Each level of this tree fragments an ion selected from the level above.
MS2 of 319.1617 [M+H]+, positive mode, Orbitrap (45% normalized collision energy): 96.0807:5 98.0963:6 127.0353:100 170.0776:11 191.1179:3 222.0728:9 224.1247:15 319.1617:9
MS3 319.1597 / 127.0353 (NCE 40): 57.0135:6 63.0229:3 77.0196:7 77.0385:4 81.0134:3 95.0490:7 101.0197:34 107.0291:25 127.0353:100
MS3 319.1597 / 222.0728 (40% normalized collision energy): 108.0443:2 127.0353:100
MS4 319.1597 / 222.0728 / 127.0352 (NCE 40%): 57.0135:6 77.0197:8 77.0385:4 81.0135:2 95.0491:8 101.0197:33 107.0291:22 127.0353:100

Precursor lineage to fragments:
C18H21F2N2O+, minus C11H16N2O gives C7H5F2+
Question: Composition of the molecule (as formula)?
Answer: C18H20F2N2O
Question: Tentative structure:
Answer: Fc1cccc(F)c1CN1CCCC(COc2ccncc2)C1
